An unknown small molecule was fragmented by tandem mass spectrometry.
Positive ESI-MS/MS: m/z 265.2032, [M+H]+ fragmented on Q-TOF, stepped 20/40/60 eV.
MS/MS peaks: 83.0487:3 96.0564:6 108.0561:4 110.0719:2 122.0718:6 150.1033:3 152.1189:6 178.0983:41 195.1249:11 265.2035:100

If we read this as [M+H]+, the neutral should be 265.2032 - 1.0073 = 264.1959 Da.
Q: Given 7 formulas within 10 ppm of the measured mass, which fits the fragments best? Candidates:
C12H29N2O2P -2.8 ppm, 96%
C14H24N4O +3.5 ppm, 100%
C13H29ClN2O -3.5 ppm, 79%
C7H21FN10 +9.3 ppm, 78%
Chosen: C14H24N4O. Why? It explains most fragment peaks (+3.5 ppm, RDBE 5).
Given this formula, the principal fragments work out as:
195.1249 C9H15N4O+, loss of C5H10
178.0983 C9H12N3O+, loss of C5H13N
152.1189 C8H14N3+, loss of C6H11NO
122.0718 C6H8N3+, loss of C8H17NO
108.0561 C5H6N3+, loss of C9H19NO
96.0564 C4H6N3+, loss of C10H19NO
Identified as N-(pentan-3-yl)-5H,6H,7H,8H,9H,10H-[1,2,4]triazolo[4,3-a]azocine-3-carboxamide (C14H24N4O); SMILES: C1CCCCc2nnc(C(=O)NC(CC)CC)n2C1
